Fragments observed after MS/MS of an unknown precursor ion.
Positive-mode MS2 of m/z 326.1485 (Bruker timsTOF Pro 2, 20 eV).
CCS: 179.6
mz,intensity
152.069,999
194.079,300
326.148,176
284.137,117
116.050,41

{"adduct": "[M+H]+", "formula": "C16H18F3N3O", "smiles": "CC(=O)N1CC(NCc2ccc(C#N)cc2)CCC1C(F)(F)F"}
